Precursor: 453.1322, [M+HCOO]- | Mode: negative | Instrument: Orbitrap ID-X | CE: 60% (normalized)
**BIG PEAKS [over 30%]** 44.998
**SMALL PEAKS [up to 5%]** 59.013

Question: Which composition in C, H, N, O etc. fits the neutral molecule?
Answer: C21H25ClO6
Question: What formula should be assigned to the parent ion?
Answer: C22H26ClO8-
Question: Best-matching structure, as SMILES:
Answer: CCOc1ccc(Cc2cc(C3OC(CO)C(O)C(O)C3O)ccc2Cl)cc1
Question: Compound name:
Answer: Dapagliflozin
